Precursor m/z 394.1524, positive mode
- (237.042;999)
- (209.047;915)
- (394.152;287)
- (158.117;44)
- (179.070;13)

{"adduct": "[M+H]+", "candidate_formulas": "C19H24ClN3O4 (-1.0 ppm), C13H25F2NO10 (+1.2 ppm), C11H26Cl2FN7O3 (-1.8 ppm), C12H30Cl2N5O3P (-3.1 ppm); 59 CHNOPSFCl formulas within 5 ppm", "formula": "C19H24ClN3O4", "fragments": "237.042 C11H10ClN2O2+, 209.047 C10H10ClN2O+, 158.117 C8H16NO2+", "smiles": "CCOC(=O)C1CCCN(C(=O)CN2CCN(c3cccc(Cl)c3)C2=O)C1", "instrument": "Orbitrap ID-X", "collision_energy": "NCE 20"}
